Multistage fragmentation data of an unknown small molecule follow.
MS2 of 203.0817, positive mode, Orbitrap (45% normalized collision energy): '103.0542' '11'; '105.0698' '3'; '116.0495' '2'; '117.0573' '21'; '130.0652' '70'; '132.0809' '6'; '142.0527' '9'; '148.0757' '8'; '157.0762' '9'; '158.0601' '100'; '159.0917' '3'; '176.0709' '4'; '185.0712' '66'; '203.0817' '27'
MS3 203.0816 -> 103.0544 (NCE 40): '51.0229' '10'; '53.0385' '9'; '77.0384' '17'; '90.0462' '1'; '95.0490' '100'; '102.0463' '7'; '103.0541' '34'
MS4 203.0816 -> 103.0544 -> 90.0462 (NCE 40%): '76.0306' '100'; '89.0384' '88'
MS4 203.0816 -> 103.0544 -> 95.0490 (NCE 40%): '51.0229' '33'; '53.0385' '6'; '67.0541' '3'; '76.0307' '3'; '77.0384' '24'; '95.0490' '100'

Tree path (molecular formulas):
C11H11N2O2+ -(C3H4N2O2)-> C8H7+ -(CH)-> C7H6+
How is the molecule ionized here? [M+H]+
Molecular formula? C11H10N2O2
Structure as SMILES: Cc1ccc(-n2ccnc2)c(C(=O)O)c1
Give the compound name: 2-(1H-imidazol-1-yl)-5-methylbenzoic acid
